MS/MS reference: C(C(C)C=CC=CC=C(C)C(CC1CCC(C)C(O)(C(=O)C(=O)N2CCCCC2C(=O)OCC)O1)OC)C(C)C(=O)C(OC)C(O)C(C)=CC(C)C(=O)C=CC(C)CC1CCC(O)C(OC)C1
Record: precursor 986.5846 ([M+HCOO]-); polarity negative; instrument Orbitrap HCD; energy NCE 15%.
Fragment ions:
[261.1846 (5) 321.1618 (3) 321.2053 (100)[C19H29O4-] 496.3043 (9) 528.3318 (6)[C31H46NO6-] 572.3209 (15)[C32H46NO8-] 586.3328 (3) 618.3627 (20)[C34H52NO9-]]
